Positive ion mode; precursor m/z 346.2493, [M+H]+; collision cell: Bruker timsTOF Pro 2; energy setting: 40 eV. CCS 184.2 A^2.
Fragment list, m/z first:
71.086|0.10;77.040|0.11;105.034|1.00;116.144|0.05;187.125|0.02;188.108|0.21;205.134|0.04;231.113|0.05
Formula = C20H31N3O2
Smiles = CCN(C(=O)NC1CCN(C(=O)c2ccccc2)CC1)C(C)C(C)C
Name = 1-(1-benzoylpiperidin-4-yl)-3-ethyl-3-(3-methylbutan-2-yl)urea
